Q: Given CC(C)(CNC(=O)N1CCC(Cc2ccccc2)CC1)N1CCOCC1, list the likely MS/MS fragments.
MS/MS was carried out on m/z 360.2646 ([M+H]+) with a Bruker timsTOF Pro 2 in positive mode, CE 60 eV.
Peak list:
intense (over 30%)	91.055, 117.070
moderate (5 to 30%)	88.076, 115.055, 129.070, 131.086
faint (up to 5%)	105.070, 157.102, 176.144, 202.123
Collision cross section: 193.6
